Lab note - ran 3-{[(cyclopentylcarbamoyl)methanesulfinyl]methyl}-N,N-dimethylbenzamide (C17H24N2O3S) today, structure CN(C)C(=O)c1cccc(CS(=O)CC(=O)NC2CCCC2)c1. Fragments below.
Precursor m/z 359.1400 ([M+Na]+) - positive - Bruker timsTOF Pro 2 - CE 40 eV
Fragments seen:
185.0811 Th / 1000 C10H12NNaO+
186.0904 Th / 34
197.0483 Th / 478 C7H12NNaO2S+
233.0478 Th / 115 C10H12NNaO2S+
CCS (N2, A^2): 185.1
